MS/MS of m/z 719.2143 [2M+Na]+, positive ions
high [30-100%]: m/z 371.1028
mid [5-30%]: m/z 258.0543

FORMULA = C17H17FN2O5
INSTRUMENT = Bruker timsTOF Pro 2
COLLISION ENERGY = 20/40/60 eV combined
CCS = 258.9
